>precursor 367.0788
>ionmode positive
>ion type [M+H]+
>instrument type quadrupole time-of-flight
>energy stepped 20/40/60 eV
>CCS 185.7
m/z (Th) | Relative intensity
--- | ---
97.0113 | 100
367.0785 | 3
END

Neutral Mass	366.0708
Formula	C16H18N2O4S2
Fragments	97.0113 C5H5S+
Smiles	O=C(O)c1ccc(S(=O)(=O)N2CCN(Cc3cccs3)CC2)cc1
